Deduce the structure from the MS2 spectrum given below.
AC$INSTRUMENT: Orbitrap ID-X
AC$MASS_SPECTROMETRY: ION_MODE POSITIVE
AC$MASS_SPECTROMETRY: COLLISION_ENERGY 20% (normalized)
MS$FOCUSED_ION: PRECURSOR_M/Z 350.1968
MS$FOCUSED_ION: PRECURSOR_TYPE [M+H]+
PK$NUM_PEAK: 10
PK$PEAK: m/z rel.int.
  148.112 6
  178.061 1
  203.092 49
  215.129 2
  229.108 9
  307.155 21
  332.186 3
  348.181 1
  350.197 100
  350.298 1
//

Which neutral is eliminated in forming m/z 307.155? C2H5N
Which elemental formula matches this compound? C20H23N5O
Q: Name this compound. 1-(2,5-DIMETHYLPHENYL)-4-{7-METHYLPYRAZOLO[1,5-A]PYRIMIDINE-5-CARBONYL}PIPERAZINE
Proposed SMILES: Cc1ccc(C)c(N2CCN(C(=O)c3cc(C)n4nccc4n3)CC2)c1
